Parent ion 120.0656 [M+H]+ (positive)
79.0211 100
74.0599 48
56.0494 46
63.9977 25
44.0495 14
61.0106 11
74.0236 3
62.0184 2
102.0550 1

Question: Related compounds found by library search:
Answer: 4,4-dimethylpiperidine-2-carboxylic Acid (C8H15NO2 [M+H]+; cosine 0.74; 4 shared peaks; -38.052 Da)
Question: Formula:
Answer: C4H9NO3
Question: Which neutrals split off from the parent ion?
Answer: CH2O2 (formic acid (or H2O + CO)) to 74.0599
Question: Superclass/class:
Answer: Organic acids and derivatives > Carboxylic acids and derivatives > Amino acids, peptides, and analogues
Question: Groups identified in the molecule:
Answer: carboxylic acid; alcohol; primary amine
Question: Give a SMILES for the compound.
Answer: NC(CCO)C(=O)O
Question: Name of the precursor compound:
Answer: L-homoserine
Question: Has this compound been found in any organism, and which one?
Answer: Homo sapiens, Escherichia coli, among others
Question: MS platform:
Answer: Orbitrap ID-X
Question: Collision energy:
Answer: NCE 30
